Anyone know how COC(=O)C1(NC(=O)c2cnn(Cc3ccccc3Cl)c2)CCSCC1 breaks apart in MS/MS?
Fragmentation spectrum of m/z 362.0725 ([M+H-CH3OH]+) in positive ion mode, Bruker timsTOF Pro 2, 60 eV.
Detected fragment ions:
67.0561 [3.7] C5H7+; 77.0389 [6.8] C6H5+; 79.0536 [3.5] C6H7+; 89.0377 [3.8] C7H5+; 99.0013 [2.9]; 105.0683 [2.4]; 106.0651 [9.2]; 107.0726 [9.9]; 125.0157 [100.0] C7H6Cl+; 126.0139 [4.1]; 207.0216 [2.9]
